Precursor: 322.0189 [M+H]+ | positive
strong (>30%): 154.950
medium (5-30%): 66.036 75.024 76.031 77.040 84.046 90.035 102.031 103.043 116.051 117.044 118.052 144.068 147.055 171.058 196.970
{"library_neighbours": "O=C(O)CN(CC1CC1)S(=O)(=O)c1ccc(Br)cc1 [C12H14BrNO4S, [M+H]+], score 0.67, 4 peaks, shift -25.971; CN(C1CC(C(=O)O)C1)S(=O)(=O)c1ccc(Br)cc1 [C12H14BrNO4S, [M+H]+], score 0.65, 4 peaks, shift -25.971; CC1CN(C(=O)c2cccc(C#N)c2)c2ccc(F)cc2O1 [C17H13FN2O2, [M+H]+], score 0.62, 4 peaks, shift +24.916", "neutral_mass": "321.0113", "formula": "C13H12BrN3O2", "fragments": "171.058 C10H7N2O+; 154.950 C6H4Br+; 144.068 C9H8N2+; 118.052 C7H6N2+; 117.044 C7H5N2+; 84.046 C4H6NO+; 76.031 C6H4+; 75.024 C6H3+", "diagnostic_ions": "77.040 = phenyl", "groups": "amide; benzene ring; aryl bromide", "smiles": "CC(=O)N1CC(c2nc(-c3ccccc3Br)no2)C1", "name": "1-{3-[3-(2-bromophenyl)-1,2,4-oxadiazol-5-yl]azetidin-1-yl}ethan-1-one", "instrument": "Bruker timsTOF Pro 2", "collision_energy": "60 eV", "ccs": "168.1"}
